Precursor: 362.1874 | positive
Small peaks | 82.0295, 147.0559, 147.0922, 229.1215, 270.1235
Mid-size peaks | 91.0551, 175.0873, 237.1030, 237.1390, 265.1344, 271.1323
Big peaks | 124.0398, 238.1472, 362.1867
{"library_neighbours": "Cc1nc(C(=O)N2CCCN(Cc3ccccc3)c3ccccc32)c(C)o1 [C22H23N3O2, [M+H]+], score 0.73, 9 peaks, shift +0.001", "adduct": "[M+H]+", "formula": "C22H23N3O2", "diagnostic_ions": "91.0551 = benzyl/tropylium", "smiles": "Cc1noc(C)c1C(=O)N1CCCN(Cc2ccccc2)c2ccccc21", "instrument": "Bruker timsTOF Pro 2", "collision_energy": "20 eV", "ccs": "181.0"}
